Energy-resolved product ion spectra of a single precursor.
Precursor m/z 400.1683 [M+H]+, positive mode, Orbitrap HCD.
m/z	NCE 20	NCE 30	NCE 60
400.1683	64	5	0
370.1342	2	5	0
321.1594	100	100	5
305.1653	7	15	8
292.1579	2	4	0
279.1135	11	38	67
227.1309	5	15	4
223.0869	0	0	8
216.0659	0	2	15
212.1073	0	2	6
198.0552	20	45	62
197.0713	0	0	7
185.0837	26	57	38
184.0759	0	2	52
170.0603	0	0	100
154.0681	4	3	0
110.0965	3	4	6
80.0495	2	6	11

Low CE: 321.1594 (C20H21N2O2+) most intense. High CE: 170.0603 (C11H8NO+) most intense.
FRAGMENTS: 321.1594 C20H21N2O2+; 305.1653 C20H21N2O+; 279.1135 C17H15N2O2+; 227.1309 C15H17NO+; 198.0552 C12H8NO2+; 185.0837 C12H11NO+; 184.0759 C12H10NO+; 170.0603 C11H8NO+
FORMULA: C21H25N3O3S
SMILES: CN=S1(=O)CCCC2(CCCN2C(=O)c2cccc(Oc3ccccn3)c2)C1
